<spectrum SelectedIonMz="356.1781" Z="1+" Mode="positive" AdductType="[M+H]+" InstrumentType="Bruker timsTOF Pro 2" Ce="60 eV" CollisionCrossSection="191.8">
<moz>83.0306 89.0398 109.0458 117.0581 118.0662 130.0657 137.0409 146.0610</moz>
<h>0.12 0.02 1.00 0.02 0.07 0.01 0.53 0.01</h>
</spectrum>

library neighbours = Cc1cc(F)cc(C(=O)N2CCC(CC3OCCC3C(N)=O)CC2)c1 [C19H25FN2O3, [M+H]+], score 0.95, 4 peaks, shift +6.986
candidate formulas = C17H23F2N3O3 (+0.2 ppm), C20H22FN3O2 (+3.4 ppm), C14H27F2N3O3S (-9.3 ppm); 47 CHNOPSFCl formulas within 10 ppm
formula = C20H22FN3O2
diagnostic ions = 109.0458 = fluorobenzyl
name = N-{[(2R,3S)-1-ethyl-5-oxo-2-(pyridin-3-yl)pyrrolidin-3-yl]methyl}-4-fluoro-2-methylbenzamide
smiles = CCN1C(=O)CC(CNC(=O)c2ccc(F)cc2C)C1c1cccnc1
